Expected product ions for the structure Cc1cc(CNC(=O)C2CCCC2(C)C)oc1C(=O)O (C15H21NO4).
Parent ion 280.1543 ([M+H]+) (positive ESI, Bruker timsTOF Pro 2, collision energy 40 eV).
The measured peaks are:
pico 83.050 intens. 16; pico 93.034 intens. 23; pico 97.102 intens. 31; pico 110.061 intens. 5
pico 111.045 intens. 37; pico 139.039 intens. 100; pico 262.144 intens. 4
